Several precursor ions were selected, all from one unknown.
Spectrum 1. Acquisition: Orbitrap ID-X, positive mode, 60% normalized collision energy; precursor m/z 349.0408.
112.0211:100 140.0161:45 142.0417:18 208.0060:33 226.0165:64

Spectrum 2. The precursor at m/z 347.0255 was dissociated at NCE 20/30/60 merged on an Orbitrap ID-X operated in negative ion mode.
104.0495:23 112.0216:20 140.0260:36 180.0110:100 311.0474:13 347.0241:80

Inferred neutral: 348.0335 from 349.0408 as [M+H]+, 348.0328 from 347.0255 as [M-H]-
1. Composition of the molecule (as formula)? C16H13ClN2O3S
2. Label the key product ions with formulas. from the [M-H]- precursor, 311.0474 C16H11N2O3S-, 180.0110 C8H6NO2S-, 104.0495 C7H6N-
3. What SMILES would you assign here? Cc1ccc(NC(=O)c2c(O)c3sccc3n(C)c2=O)c(Cl)c1
